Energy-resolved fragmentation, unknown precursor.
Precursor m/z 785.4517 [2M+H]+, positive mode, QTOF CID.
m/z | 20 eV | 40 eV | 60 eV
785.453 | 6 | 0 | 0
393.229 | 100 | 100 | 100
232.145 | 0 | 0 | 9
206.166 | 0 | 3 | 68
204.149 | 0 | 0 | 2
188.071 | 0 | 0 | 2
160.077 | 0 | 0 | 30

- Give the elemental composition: C23H28N4O2
- Chemical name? 2-(4-methoxy-1H-indol-3-yl)-N-[3-methyl-5-(4-methylpiperazin-1-yl)phenyl]acetamide
- Inferred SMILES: COc1cccc2[nH]cc(CC(=O)Nc3cc(C)cc(N4CCN(C)CC4)c3)c12
